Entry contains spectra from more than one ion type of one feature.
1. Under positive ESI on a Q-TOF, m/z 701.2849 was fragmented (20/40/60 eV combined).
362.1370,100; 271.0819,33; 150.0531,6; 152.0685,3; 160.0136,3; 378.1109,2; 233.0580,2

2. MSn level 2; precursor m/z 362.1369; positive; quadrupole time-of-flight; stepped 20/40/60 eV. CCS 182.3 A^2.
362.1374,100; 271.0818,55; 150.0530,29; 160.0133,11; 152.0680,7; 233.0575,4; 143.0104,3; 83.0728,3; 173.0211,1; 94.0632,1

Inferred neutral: 339.1478 from 701.2849 as [2M+Na]+; 339.1477 from 362.1369 as [M+Na]+
1. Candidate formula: C20H21NO4
2. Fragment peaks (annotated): from the [2M+Na]+ precursor, 362.1370 C20H21NNaO4+, 152.0685 C6H11NNaO2+, 150.0531 C6H9NNaO2+
3. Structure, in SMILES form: O=C(OCC(=O)N1CCCC1)c1ccccc1OCc1ccccc1
